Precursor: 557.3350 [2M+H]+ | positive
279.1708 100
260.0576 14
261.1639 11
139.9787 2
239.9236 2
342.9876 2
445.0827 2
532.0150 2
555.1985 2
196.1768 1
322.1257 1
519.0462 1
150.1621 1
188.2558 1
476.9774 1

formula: C15H22N2O3
fragments: 279.1708 C15H23N2O3+
instrument: Bruker timsTOF Pro 2
collision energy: stepped 20/40/60 eV
ccs: 225.4
